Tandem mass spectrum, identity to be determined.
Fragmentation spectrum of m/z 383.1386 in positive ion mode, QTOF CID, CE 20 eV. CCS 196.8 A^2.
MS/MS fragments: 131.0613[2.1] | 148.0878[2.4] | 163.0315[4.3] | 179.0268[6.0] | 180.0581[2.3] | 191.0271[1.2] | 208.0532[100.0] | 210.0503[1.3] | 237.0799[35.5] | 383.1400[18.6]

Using [M+H]+, the arithmetic 383.1386 - 1.0073 gives 382.1313 Da for M.
formula_candidates=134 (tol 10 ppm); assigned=C19H19ClN6O; error=+1.1 ppm; rdbe=13
Peak-by-peak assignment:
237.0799 C12H14ClN2O+, loss of C7H6N4
208.0532 C11H11ClNO+, loss of C8H9N5
179.0268 C10H8ClO+, loss of C9H12N6
163.0315 C10H8Cl+, loss of C9H12N6O
Cleaved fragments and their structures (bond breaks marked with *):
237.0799 *CNC(=O)C1CNCC1c1ccc(Cl)cc1
208.0532 *C(=O)C1CNCC1c1ccc(Cl)cc1
Structure: O=C(NCc1nnnn1-c1ccccc1)C1CNCC1c1ccc(Cl)cc1 (C19H19ClN6O).
